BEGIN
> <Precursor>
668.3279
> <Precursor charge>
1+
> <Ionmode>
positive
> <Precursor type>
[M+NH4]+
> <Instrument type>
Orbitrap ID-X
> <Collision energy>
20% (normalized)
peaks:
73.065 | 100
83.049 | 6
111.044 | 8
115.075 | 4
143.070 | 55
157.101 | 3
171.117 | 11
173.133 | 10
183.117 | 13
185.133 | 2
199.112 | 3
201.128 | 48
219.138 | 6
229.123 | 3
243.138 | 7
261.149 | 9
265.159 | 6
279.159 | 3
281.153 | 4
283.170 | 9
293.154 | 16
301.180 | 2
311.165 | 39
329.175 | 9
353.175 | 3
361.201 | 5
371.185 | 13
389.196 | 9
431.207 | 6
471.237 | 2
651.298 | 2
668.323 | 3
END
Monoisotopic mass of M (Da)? 650.2938
Determine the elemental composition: C33H46O13
What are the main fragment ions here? 371.185 C22H27O5+, 143.070 C7H11O3+, 73.065 C4H9O+
NPClassifier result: Terpenoids / Diterpenoids
Predicted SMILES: C1(C)CC(OC(C)=O)C2(COC(C)=O)C(CC(OC(C)=O)C(OC(=O)C(C)(CC)OC(C)=O)C23CO3)C1(C)C1CC2C=COC2O1
What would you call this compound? Clerodendrin b acetate
What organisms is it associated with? Volkameria inermis
